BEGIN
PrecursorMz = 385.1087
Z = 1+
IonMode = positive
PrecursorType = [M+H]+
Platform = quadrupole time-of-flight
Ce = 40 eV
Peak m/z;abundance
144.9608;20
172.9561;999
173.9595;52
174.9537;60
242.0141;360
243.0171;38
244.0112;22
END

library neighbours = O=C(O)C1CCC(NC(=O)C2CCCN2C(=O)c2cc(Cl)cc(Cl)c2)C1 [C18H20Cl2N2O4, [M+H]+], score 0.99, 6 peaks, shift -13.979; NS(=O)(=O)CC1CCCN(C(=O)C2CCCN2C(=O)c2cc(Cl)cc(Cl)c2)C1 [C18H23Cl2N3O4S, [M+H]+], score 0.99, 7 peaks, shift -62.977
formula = C18H22Cl2N2O3
fragments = 242.0141 C11H10Cl2NO+; 172.9561 C7H3Cl2O+
smiles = O=C(NCCC1(O)CCC1)C1CCCN1C(=O)c1cc(Cl)cc(Cl)c1
